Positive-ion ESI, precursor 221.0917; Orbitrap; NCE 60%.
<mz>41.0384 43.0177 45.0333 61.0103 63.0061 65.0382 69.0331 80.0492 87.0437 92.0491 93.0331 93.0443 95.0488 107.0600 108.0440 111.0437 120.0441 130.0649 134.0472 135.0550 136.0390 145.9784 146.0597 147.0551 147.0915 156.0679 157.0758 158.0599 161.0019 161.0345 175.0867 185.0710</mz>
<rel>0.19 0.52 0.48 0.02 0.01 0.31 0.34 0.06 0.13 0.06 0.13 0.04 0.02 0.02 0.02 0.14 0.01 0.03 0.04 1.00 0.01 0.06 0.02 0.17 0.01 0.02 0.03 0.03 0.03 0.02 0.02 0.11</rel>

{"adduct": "[M+H]+", "neutral_mass": "220.0848", "precursor_ion": "C11H13N2O3+", "formula": "C11H12N2O3", "smiles": "O=C(O)CCCNc1nc2ccccc2o1", "name": "4-[(1,3-benzoxazol-2-yl)amino]butanoic acid"}
